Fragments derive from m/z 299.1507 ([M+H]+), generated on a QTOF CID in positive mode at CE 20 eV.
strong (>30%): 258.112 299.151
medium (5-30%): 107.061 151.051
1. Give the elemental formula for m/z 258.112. C13H14N4O2+
2. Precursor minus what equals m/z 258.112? C3H5
3. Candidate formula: C16H18N4O2
4. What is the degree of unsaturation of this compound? 10
5. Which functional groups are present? amide, pyridine, pyrazole
6. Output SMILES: C=CCC(NC(=O)c1cnn2c1OCCC2)c1ccncc1
